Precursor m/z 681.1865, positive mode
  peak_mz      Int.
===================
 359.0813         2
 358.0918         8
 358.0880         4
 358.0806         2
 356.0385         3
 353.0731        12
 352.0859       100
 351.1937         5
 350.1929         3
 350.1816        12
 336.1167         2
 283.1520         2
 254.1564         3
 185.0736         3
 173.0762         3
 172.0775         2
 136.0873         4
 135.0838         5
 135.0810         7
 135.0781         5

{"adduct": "[2M+Na]+", "formula": "C17H13F2N3O2", "rdbe": "12", "smiles": "COc1c(F)ccc(F)c1C(=O)Nc1cnn(-c2ccccc2)c1", "instrument": "Bruker timsTOF Pro 2", "collision_energy": "20/40/60 eV combined", "ccs": "247.3"}
